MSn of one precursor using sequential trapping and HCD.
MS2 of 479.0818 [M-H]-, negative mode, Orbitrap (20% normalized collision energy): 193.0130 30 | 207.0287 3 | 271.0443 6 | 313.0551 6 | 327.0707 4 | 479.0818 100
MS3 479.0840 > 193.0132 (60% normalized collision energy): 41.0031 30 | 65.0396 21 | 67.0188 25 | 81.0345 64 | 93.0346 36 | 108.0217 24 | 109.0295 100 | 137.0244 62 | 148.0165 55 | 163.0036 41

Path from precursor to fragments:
C21H19O13- -(C12H14O8)-> C9H5O5-
Question: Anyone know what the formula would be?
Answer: C21H20O13
Question: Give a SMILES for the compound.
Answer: COc1c(O)cc2c(c1O)C1OC(COC(=O)c3cc(O)c(O)c(O)c3)C(O)C(O)C1OC2=O
Question: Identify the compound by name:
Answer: 11-o-Galloylbergenin
Question: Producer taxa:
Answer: Peltophorum africanum, Mallotus japonicus, Lotus japonicus, among others
